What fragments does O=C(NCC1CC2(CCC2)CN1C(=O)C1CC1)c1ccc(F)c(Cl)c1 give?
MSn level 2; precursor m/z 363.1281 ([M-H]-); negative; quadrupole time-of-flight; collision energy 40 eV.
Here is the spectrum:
mass = { 84.046, 124.077, 128.991, 162.036, 165.103, 171.996, 205.098, 295.105, 363.129 };
RelativeIntensity = { 18, 3, 100, 3, 10, 8, 4, 3, 42 };
